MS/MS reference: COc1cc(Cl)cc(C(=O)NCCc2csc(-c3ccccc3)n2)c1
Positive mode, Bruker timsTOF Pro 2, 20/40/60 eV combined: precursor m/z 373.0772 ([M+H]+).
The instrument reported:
mz: [77.0393, 85.0113, 104.0500, 111.0002, 113.0158, 125.9871, 141.0106, 169.0058, 176.0536, 188.0532, 373.0782]
intensity: [12, 22, 4, 19, 3, 30, 35, 84, 2, 80, 100]
assignment: ["C6H5+", null, "C7H6N+", "C6H4Cl+", "C6H6Cl+", "C6H3ClO+", "C7H6ClO+", "C8H6ClO2+", "C10H10NS+", "C11H10NS+", "C19H18ClN2O2S+"]
Ion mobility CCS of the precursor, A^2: 190.2
